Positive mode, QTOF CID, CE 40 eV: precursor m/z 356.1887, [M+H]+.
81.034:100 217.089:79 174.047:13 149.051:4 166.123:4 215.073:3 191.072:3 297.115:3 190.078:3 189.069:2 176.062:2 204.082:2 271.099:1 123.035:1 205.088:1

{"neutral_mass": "355.1808", "candidate_formulas": "C13H30ClN5O2S (+1.5 ppm), C19H22FN5O (+1.6 ppm), C15H30FNO5S (-4.1 ppm), C13H27ClFN5O3 (+7.8 ppm), C16H32ClFNO2P (-8.2 ppm); 40 CHNOPSFCl formulas within 10 ppm", "formula": "C19H22FN5O", "fragments": "217.089 C11H10FN4+, 215.073 C11H8FN4+, 174.047 C9H5FN3+, 166.123 C10H16NO+, 81.034 C5H5O+", "smiles": "CC(C)N(CCNc1ccnc(-c2ccc(F)cn2)n1)Cc1ccco1"}
